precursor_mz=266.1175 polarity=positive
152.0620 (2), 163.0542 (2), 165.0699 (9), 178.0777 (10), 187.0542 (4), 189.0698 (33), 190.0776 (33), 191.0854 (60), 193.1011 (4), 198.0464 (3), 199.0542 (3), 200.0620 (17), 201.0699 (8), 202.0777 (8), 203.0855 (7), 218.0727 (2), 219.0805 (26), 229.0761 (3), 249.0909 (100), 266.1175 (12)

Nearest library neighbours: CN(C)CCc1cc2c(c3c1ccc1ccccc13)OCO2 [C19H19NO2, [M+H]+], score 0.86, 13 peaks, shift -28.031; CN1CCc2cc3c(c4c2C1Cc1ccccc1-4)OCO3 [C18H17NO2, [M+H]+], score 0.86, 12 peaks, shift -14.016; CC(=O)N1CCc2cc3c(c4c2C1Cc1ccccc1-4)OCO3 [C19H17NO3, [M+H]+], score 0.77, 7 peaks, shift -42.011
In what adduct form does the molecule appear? [M+H]+
Predicted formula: C17H15NO2
Top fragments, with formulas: 249.0909 C17H13O2+, 219.0805 C16H11O+, 191.0854 C15H11+, 190.0776 C15H10+, 189.0698 C15H9+
Based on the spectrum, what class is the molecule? Alkaloids and derivatives / Aporphines
Substructure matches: secondary amine; benzene ring
Compound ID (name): Anonaine
Top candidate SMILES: c1ccc2c(c1)CC1NCCc3cc4c(c-2c31)OCO4
MS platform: Orbitrap ID-X, MSn scans merged into one pseudo-MS2
CE: stepped or merged NCE 15/20/40/60
